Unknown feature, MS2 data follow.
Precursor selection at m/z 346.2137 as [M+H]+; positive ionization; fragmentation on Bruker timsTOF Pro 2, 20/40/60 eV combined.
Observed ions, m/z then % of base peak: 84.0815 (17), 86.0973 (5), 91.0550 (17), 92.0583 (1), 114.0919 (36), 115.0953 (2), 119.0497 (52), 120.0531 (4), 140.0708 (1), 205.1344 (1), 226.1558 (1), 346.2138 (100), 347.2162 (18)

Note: [M+H]+ assumed; M = 346.2137 - 1.0073 = 345.2064 Da.
Only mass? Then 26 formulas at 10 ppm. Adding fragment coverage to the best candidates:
C16H28FN3O4 +0.1 ppm, 87%
C19H27N3O3 +3.4 ppm, 87%
C9H25F2N9O3 +4.6 ppm, 86%
C13H28N7O2P +6.4 ppm, 87%
C12H24FN9O2 +7.9 ppm, 87%
Result: C19H27N3O3 (+3.4 ppm, RDBE 8). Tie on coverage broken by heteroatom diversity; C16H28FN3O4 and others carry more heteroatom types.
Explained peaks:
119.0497 C8H7O+, loss of C11H21N3O2
114.0919 C6H12NO+, loss of C13H16N2O2
91.0550 C7H7+, loss of C12H21N3O3
86.0973 C5H12N+, loss of C14H16N2O3
84.0815 C5H10N+, loss of C14H18N2O3
These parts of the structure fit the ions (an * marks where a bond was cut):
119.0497 *C(=O)c1ccc(C)cc1
114.0919 *C1CN(CC)CCO1
91.0550 *c1ccc(C)cc1
86.0973 *CCN(C*)CC
The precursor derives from 4-ethyl-2-[4-(4-methylbenzoyl)piperazine-1-carbonyl]morpholine (C19H27N3O3), SMILES CCN1CCOC(C(=O)N2CCN(C(=O)c3ccc(C)cc3)CC2)C1.
